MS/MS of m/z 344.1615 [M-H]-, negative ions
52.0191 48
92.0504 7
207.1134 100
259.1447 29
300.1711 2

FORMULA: C18H23N3O4
FRAGMENTS: 259.1447 C15H19N2O2-, 207.1134 C11H15N2O2-, 52.0191 C3H2N-
SMILES: CC1(C)CC(NC(=O)C2CC(C(=O)O)=NN2c2ccccc2)CCO1
INSTRUMENT: Orbitrap ID-X, MSn scans merged into one pseudo-MS2
COLLISION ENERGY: merged NCE 15/20/40/60
